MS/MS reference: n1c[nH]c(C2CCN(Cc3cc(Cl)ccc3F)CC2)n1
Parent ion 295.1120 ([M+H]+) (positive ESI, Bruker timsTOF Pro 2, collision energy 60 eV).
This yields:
143.006, Intensität 1.00 "C7H5ClF+" / 116.991, Intensität 0.09 / 108.037, Intensität 0.15 "C7H5F+" / 107.030, Intensität 0.22 "C7H4F+" / 96.056, Intensität 0.05 "C4H6N3+" / 83.030, Intensität 0.04 / 82.066, Intensität 0.02 "C5H8N+"
Collision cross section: 163.9
